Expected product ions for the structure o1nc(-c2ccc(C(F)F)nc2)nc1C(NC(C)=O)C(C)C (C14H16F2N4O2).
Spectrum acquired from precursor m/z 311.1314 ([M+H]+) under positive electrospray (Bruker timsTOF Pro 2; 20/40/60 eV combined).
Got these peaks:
small peaks, 0-5%: 181.0215,153.0263,115.0872
mid-size peaks, 5-30%: 198.0476,178.0416,151.0307,108.0248,72.0808,70.0651
big peaks, 30-100%: 311.1322,155.0420,135.0358
CCS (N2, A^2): 178.2
